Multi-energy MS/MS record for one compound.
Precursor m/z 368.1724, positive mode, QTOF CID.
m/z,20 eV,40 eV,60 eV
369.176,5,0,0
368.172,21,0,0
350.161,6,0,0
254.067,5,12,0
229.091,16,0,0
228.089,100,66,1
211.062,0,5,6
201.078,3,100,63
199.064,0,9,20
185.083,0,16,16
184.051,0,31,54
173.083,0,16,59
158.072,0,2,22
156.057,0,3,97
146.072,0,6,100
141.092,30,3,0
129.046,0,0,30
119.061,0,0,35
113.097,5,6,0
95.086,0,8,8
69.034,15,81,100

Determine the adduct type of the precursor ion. [M+H]+. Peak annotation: 254.067 C12H8N5O2+; 228.089 C11H10N5O+; 185.083 C10H9N4+; 141.092 C8H13O2+; 69.034 C4H5O+. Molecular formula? C19H21N5O3. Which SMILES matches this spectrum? c12nc[nH]c(=O)c1cnn2-c1ccccc1NC(=O)C1CCOC1C(C)C.
